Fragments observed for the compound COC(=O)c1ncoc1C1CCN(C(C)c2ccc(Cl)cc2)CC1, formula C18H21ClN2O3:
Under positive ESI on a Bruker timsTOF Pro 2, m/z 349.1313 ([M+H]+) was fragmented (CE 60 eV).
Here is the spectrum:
mz:77.040 abundance:0.25 ion:C6H5+, mz:102.047 abundance:0.03 ion:C8H6+, mz:103.055 abundance:1.00 ion:C8H7+, mz:106.066 abundance:0.13 ion:C7H8N+, mz:116.050 abundance:0.03 ion:C8H6N+, mz:117.058 abundance:0.03 ion:C8H7N+, mz:133.077 abundance:0.03, mz:134.061 abundance:0.06 ion:C8H8NO+, mz:139.032 abundance:0.44 ion:C8H8Cl+, mz:161.072 abundance:0.05 ion:C9H9N2O+
Ion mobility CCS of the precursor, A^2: 180.0
